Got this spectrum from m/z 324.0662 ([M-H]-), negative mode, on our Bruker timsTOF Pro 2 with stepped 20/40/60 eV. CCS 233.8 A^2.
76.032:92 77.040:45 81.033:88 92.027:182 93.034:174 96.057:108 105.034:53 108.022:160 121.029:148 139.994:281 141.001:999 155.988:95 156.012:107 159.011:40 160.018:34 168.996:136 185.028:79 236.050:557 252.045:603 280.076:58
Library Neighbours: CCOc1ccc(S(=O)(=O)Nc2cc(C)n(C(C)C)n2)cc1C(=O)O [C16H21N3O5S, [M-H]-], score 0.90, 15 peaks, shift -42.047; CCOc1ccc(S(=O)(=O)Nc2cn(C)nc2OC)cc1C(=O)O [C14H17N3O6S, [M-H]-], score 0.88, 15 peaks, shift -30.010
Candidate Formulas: C13H15N3O5S (+0.7 ppm), C7H13F5N5O2P (+2.4 ppm), C16H11F4NO2 (+2.7 ppm), C22H9F2N (+9.8 ppm); 76 CHNOPSFCl formulas within 10 ppm
Formula: C13H15N3O5S
Fragments: 252.045 C10H10N3O3S-, 236.050 C10H10N3O2S-, 141.001 C6H5O2S-, 139.994 C4H2N3OS-, 93.034 C6H5O-
Smiles: CCOc1ccc(S(=O)(=O)Nc2ccn(C)n2)cc1C(=O)O
